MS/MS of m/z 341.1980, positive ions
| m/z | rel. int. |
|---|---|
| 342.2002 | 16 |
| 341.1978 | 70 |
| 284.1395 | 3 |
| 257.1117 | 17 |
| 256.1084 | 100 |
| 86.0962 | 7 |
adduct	[M+H]+
neutral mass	340.1899
candidate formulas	C16H25FN4O3 (-1.0 ppm), C19H24N4O2 (+2.3 ppm), C17H29N2O3P (-2.5 ppm), C16H25F5N2 (-9.0 ppm), C12H29N4O5P (+9.3 ppm); 37 CHNOPSFCl formulas within 10 ppm
formula	C19H24N4O2
smiles	CCN(CCNC(=O)c1cccc(-c2noc(C3CC3)n2)c1)C1CC1
instrument	Bruker timsTOF Pro 2
collision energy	20 eV
ccs	192.4
